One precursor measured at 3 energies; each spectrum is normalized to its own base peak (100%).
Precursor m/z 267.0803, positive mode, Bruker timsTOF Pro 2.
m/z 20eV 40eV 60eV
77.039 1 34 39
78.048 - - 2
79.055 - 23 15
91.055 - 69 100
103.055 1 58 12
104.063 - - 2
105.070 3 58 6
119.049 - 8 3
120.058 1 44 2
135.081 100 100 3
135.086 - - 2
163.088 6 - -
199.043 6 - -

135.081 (C9H11O+) rules the low-energy spectrum, and 91.055 (C7H7+) rules the high-energy one.
Question: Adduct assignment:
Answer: [M+H]+
Question: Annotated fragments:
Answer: 135.081 C9H11O+; 120.058 C8H8O+; 105.070 C8H9+; 103.055 C8H7+; 91.055 C7H7+; 77.039 C6H5+
Question: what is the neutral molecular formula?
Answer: C12H14N2O3S
Question: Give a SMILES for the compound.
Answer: COc1cc(S(=O)(=O)n2cccn2)c(C)cc1C
